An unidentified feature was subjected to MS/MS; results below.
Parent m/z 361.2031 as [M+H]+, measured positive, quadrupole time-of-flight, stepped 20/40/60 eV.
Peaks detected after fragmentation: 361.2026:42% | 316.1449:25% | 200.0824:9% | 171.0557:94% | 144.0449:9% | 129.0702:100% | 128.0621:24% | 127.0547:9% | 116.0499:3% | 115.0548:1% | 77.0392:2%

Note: [M+H]+ assumed; M = 361.2031 - 1.0073 = 360.1958 Da.
49 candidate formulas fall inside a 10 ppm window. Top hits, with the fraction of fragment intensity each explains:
C19H25FN4O2 -0.9 ppm, 91%
C22H24N4O +2.3 ppm, 100%
C20H29N2O2P -2.3 ppm, 88%
C19H28N4OS -7.1 ppm, 91%
Selected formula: C22H24N4O (error +2.3 ppm, RDBE 13).
Subformula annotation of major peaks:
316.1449 C20H18N3O+, loss of dimethylamine or ethylamine (C2H7N)
200.0824 C11H10N3O+, loss of C11H15N
171.0557 C10H7N2O+, loss of C12H18N2
129.0702 C10H9+, loss of C12H16N4O
128.0621 C10H8+, loss of C12H17N4O
127.0547 C10H7+, loss of C12H18N4O
Annotation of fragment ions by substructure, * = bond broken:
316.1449 *C1(CNC(=O)c2c[nH]nc2-c2ccccc2)Cc2ccccc2C1
200.0824 *CNC(=O)c1c[nH]nc1-c1ccccc1
171.0557 *C(=O)c1c[nH]nc1-c1ccccc1
129.0702 *CC1(*)Cc2ccccc2C1
Taken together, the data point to N-{[2-(dimethylamino)-2,3-dihydro-1H-inden-2-yl]methyl}-3-phenyl-1H-pyrazole-4-carboxamide (C22H24N4O; CN(C)C1(CNC(=O)c2c[nH]nc2-c2ccccc2)Cc2ccccc2C1).
